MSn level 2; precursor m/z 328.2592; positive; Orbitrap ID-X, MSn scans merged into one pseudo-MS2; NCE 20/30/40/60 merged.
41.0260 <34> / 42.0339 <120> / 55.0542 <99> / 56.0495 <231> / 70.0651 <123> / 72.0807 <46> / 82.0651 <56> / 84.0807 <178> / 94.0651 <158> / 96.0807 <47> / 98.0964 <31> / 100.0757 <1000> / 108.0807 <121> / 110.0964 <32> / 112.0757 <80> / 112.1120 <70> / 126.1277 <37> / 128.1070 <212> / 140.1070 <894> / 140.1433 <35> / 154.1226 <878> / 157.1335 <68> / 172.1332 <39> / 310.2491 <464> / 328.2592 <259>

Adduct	[M+H]+
Formula	C17H33N3O3
Precursor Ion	C17H34N3O3+
Fragments	310.2491 C17H32N3O2+, 154.1226 C9H16NO+, 140.1070 C8H14NO+, 128.1070 C7H14NO+, 100.0757 C5H10NO+, 94.0651 C6H8N+, 84.0807 C5H10N+, 56.0495 C3H6N+
Smiles	CC(C)N1CCC(C(=O)NCC(C)(O)CN2CCOCC2)CC1
